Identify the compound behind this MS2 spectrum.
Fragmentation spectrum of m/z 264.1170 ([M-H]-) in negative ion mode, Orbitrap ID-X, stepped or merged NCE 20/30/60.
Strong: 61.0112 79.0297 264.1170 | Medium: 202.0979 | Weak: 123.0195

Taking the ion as [M-H]-, the neutral mass is 264.1170 + 1.0073 = 265.1243 Da.
Only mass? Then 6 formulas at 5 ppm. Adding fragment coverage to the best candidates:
C10H17F2N3O3 +1.8 ppm, 68%
C13H19N3OS -2.3 ppm, 98%
C15H20ClNO +3.5 ppm, 0%
Discriminating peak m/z 61.0112: C13H19N3OS explains as C2H5S-; C10H17F2N3O3 has no candidate.
The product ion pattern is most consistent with C13H19N3OS (mass error -2.3 ppm, RDBE 6).
My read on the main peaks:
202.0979 C11H12N3O-, loss of C2H6S
79.0297 C4H3N2-, loss of C9H15NOS
61.0112 C2H5S-, loss of C11H13N3O
It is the C13H19N3OS compound drawn as CCSC1CCCC(NC(=O)c2cncnc2)C1.
